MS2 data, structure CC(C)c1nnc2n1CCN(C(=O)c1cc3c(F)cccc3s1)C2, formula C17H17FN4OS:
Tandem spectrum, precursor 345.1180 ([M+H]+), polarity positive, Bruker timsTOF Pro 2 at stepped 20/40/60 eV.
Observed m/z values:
# tall (above 30% of base peak)
178.997,345.118
# medium (5-30%)
107.030,151.002
